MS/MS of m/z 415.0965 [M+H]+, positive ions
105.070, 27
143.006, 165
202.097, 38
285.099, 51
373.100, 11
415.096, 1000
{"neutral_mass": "414.0895", "formula": "C20H16ClFN4O3", "smiles": "CCOc1ccc(-n2ccn3c(=O)n(Cc4c(F)cccc4Cl)nc3c2=O)cc1", "instrument": "Orbitrap ID-X", "collision_energy": "20% (normalized)"}
